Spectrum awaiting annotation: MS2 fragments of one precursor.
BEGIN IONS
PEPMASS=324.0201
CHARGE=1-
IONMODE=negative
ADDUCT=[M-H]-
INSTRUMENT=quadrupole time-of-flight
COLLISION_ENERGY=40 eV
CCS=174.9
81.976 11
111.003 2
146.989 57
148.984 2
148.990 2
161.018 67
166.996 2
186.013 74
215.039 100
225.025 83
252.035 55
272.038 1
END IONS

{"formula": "C12H9F2N5S2", "smiles": "FC(F)c1nnc(NCc2csc(-c3ccccn3)n2)s1"}
